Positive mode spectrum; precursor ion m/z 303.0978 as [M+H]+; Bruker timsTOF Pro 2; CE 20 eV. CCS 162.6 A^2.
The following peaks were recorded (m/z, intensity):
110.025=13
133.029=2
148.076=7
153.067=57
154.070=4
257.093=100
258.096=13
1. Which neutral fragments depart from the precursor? CH2O2 (formic acid (or H2O + CO)) to 257.093
2. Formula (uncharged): C15H14N2O5
3. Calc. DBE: 10
4. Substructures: carboxylic acid, amide, benzene ring
5. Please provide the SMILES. Cc1ocnc1C(=O)N1CCOc2ccccc2C1C(=O)O
